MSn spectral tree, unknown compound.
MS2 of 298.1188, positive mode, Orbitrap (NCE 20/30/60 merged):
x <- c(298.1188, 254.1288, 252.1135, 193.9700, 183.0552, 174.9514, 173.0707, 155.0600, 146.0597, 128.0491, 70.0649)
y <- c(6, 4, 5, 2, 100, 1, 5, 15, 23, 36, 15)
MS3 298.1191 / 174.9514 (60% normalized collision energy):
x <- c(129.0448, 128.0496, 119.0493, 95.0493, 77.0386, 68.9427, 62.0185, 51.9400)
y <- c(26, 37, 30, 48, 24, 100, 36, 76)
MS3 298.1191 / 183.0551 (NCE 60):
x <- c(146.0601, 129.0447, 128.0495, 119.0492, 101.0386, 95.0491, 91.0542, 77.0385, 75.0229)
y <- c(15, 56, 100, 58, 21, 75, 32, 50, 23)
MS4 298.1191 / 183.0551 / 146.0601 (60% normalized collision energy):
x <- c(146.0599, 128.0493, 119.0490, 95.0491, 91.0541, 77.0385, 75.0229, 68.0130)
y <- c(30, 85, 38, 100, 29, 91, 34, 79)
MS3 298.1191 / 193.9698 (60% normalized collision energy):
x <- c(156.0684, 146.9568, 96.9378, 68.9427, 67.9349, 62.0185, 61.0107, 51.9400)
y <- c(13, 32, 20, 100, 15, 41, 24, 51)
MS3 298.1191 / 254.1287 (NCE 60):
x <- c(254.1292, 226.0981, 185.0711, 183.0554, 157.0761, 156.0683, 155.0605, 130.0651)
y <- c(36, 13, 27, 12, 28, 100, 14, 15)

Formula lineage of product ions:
C16H16N3O3+, minus C5H9NO2 gives C11H7N2O+
C16H16N3O3+, minus CO2 gives C15H16N3O+
Which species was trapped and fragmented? [M+H]+
Predicted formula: C16H15N3O3
Predicted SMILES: O=C(O)C1CCCN1C(=O)c1ccc(-c2cncnc2)cc1
